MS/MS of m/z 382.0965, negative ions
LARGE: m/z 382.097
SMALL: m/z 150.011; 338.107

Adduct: [M-H]-
Formula: C20H18ClN3O3
Fragments: 150.011 C8H5ClN-
Smiles: CC(NC(=O)c1cc2cc(Cl)ccc2[nH]1)c1cccc(N2CCOC2=O)c1
Instrument: Orbitrap ID-X
Collision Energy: 20% (normalized)
